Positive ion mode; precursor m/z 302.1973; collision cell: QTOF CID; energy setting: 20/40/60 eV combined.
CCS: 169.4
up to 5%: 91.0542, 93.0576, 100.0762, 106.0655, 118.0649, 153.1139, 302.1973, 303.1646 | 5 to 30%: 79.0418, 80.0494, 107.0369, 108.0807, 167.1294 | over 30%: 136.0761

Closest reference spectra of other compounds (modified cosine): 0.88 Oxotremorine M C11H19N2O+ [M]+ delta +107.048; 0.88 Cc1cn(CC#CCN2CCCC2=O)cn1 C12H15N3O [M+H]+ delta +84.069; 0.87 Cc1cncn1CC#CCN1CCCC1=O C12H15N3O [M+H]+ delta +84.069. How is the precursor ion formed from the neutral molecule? [M+H]+. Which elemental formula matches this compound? C16H23N5O. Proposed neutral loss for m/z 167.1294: C8H9NO. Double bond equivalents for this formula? 8. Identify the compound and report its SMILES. CCCc1[nH]ccc1C(=O)N1CCCC(Cn2ccnn2)C1.
